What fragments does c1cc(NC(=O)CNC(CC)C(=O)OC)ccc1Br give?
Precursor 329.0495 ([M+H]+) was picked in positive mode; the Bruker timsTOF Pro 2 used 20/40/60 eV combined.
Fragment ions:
70.0666	9 "C4H8N+"
102.0924	49 "C5H12NO+"
130.0870	53 "C6H12NO2+"
212.0079	5
269.0291	100 "C11H14BrN2O+"
329.0505	15 "C13H18BrN2O3+"
